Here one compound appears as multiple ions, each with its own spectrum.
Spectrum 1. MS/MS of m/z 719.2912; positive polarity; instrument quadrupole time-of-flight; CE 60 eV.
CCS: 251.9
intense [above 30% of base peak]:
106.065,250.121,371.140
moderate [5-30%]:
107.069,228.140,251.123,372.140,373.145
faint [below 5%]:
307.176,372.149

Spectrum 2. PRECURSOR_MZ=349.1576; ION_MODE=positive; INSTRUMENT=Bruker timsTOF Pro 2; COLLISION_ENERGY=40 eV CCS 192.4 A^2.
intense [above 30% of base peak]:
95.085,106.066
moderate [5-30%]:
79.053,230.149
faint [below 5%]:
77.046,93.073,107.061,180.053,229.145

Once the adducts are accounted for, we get 348.1510 from 719.2912 as [2M+Na]+; 348.1503 from 349.1576 as [M+H]+.
Formula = C18H24N2O3S
Fragments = from the [2M+Na]+ precursor, 371.140 C18H24N2NaO3S+, 250.121 C15H17NNaO+, 106.065 C7H8N+
Smiles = C=CCNS(=O)(=O)Cc1ccc(NC(=O)C2CC3CCC2C3)cc1
Name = N-(4-{[(prop-2-en-1-yl)sulfamoyl]methyl}phenyl)bicyclo[2.2.1]heptane-2-carboxamide
